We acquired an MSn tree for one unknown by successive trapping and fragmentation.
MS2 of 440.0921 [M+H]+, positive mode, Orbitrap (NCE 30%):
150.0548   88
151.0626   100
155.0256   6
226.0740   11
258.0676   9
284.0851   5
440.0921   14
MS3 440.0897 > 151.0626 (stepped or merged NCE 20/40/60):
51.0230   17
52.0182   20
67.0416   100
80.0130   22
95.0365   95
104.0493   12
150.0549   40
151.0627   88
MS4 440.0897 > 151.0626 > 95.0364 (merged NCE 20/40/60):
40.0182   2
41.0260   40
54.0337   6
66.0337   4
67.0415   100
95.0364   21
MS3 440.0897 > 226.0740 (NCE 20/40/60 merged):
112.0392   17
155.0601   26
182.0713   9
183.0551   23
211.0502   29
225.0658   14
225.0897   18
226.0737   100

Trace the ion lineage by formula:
C21H18N3O6S+ -(C13H9N2O4S)-> C8H9NO2+ -(C3H4O)-> C5H5NO+
Question: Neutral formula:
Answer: C21H17N3O6S
Question: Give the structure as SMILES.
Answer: CN1C(=O)c2cc(S(=O)(=O)Nc3ccc4c(c3)OCCO4)ccc2Oc2cccnc21
